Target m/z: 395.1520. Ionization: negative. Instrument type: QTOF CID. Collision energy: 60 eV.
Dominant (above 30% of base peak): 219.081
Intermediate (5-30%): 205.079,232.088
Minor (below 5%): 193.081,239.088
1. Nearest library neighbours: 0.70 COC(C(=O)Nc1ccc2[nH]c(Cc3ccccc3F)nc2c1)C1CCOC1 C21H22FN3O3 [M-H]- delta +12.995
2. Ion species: [M-H]-
3. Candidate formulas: C21H21FN4O3 (-1.2 ppm), C14H26F2N6OS2 (+3.8 ppm), C15H29ClF4N2OS (-8.2 ppm), C12H26ClN8O3P (+9.8 ppm); 123 CHNOPSFCl formulas within 10 ppm
4. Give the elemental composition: C21H21FN4O3
5. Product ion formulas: 232.088 C15H10N3-
6. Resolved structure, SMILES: CC(=O)N1CC(OCC(=O)Nc2ccc3[nH]c(Cc4ccccc4F)nc3c2)C1
